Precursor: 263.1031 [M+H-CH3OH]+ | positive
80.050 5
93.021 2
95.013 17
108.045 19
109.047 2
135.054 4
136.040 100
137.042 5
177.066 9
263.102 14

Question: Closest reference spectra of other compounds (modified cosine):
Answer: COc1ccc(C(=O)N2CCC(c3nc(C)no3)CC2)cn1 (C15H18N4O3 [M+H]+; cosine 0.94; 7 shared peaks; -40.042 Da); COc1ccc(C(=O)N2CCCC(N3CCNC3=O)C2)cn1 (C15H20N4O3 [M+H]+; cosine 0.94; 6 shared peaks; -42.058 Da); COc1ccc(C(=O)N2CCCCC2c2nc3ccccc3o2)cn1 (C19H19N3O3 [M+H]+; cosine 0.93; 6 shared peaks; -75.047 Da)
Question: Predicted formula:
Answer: C14H18N2O5
Question: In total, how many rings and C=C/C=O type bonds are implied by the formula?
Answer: 7
Question: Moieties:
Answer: carboxylic acid; amide; methoxy; pyridine; pyrrolidine
Question: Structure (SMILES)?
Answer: COCC1(C(=O)O)CCCN1C(=O)c1ccc(OC)nc1
Question: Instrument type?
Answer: Bruker timsTOF Pro 2
Question: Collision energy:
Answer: 40 eV
Question: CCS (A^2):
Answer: 155.5
